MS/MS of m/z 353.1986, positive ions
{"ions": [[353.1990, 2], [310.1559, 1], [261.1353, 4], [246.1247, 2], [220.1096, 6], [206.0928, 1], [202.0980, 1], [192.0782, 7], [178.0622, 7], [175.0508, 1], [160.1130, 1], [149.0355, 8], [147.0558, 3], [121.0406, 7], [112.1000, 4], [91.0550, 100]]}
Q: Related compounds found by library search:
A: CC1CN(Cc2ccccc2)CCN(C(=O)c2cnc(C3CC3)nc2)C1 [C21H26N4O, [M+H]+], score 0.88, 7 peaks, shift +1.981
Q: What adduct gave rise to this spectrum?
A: [M+H]+
Q: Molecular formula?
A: C20H24N4O2
Q: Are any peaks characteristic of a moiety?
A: 91.0550 = benzyl/tropylium
Q: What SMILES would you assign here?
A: CC1CN(Cc2ccccc2)CCN(C(=O)c2cccc(C(N)=O)n2)C1
Q: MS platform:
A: Bruker timsTOF Pro 2
Q: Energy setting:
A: 40 eV
